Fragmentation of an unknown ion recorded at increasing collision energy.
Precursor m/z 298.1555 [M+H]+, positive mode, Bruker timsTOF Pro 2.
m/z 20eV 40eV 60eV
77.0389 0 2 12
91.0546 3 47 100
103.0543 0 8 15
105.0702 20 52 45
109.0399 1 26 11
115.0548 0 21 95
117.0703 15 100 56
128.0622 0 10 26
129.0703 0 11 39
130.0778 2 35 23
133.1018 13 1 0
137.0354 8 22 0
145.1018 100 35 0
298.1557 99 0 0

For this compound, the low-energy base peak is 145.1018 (C11H13+) and the high-energy base peak is 91.0546 (C7H7+).
fragments: 145.1018 C11H13+; 137.0354 C6H5N2O2+; 133.1018 C10H13+; 130.0778 C10H10+; 129.0703 C10H9+; 128.0622 C10H8+; 117.0703 C9H9+; 115.0548 C9H7+
formula: C17H19N3O2
smiles: CCC1c2ccccc2CCN1C(=O)c1ccc(OC)nn1
